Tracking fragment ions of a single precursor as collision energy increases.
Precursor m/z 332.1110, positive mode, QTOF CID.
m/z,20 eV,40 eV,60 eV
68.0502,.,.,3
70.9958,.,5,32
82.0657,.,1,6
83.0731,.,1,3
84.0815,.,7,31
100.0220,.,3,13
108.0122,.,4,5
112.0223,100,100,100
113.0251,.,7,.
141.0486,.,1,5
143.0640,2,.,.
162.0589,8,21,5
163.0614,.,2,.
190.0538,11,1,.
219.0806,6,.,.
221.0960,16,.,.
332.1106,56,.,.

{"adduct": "[M+H]+", "fragments": "221.0960 C8H17N2O3S+; 190.0538 C7H12NO3S+; 162.0589 C6H12NO2S+; 112.0223 C5H6NS+; 100.0220 C4H6NS+; 84.0815 C5H10N+", "formula": "C13H21N3O3S2", "smiles": "Cc1ncc(CN(C)C(=O)C2CCN(S(C)(=O)=O)CC2)s1", "name": "1-methanesulfonyl-N-methyl-N-[(2-methyl-1,3-thiazol-5-yl)methyl]piperidine-4-carboxamide"}
